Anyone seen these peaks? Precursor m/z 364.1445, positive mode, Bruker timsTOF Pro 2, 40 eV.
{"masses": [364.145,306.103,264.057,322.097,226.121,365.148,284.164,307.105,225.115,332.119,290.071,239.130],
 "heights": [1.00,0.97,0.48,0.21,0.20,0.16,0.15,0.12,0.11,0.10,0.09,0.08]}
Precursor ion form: [M+H]+
Mass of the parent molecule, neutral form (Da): 363.1365
Deduce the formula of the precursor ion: C16H22N5O3S+
What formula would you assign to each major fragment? 322.097 C13H16N5O3S+; 306.103 C13H16N5O2S+; 284.164 C16H20N4O+; 264.057 C10H10N5O2S+; 225.115 C13H13N4+
Label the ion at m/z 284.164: C16H20N4O+
Neutral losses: C3H6 (propene) to 322.097
What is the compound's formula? C16H21N5O3S
Degree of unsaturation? 9
Functional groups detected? methoxy, sulfonamide, benzene ring, imidazole, pyrazole
Which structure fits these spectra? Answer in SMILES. CCCn1cc(-c2nc3cc(S(N)(=O)=O)ccc3n2CCOC)cn1
